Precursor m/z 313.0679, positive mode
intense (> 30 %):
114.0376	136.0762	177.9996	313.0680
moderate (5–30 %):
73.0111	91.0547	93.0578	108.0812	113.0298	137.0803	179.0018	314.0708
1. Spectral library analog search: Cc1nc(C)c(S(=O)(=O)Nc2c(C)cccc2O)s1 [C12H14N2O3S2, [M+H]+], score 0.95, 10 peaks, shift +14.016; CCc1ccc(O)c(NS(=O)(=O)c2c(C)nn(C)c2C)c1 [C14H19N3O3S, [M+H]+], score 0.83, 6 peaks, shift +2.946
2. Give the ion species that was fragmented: [M+H]+
3. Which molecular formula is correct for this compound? C13H16N2O3S2
4. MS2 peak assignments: 177.9996 C5H8NO2S2+; 136.0762 C8H10NO+; 114.0376 C5H8NS+; 108.0812 C7H10N+; 93.0578 C6H7N+
5. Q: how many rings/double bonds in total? 7
6. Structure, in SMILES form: CCc1ccc(O)c(NS(=O)(=O)c2sc(C)nc2C)c1
7. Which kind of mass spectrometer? Bruker timsTOF Pro 2
8. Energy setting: 20/40/60 eV combined
9. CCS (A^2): 168.7
